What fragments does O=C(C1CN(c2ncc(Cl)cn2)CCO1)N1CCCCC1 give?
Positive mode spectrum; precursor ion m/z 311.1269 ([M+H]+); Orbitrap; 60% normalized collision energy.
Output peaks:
# STRONG [over 30%]
86.096, 142.017, 170.048, 180.032, 198.043
# MEDIUM [5 to 30%]
130.017, 154.017, 156.032
